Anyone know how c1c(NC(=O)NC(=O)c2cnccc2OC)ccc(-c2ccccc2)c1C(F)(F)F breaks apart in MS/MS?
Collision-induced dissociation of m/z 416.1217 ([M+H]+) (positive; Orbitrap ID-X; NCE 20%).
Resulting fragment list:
m/z|abundance %|assignment
153.0654|100|C7H9N2O2+
179.0450|13|C8H7N2O3+
